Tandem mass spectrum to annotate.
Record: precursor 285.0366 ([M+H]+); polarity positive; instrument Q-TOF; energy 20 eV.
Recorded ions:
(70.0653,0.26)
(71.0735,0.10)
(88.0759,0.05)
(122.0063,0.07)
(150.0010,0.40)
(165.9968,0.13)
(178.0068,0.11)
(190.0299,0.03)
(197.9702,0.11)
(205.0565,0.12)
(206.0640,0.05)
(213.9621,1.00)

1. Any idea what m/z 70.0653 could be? C4H8N+
2. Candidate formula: C11H12N2O3S2
3. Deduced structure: CC1(NS(=O)(=O)c2ccc3[nH]c(=O)sc3c2)CC1
